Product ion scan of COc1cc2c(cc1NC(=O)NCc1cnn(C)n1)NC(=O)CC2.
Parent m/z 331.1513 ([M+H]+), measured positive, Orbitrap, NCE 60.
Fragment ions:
BIG PEAKS, 30-100%: 96.055 [C4H6N3+] 178.073
MID-SIZE PEAKS, 5-30%: 69.044 114.066 161.071 [C9H9N2O+] 177.066 [C9H9N2O2+]
SMALL PEAKS, 0-5%: 122.060 [C7H8NO+] 149.071 [C8H9N2O+] 150.078 193.097 [C10H13N2O2+] 204.053
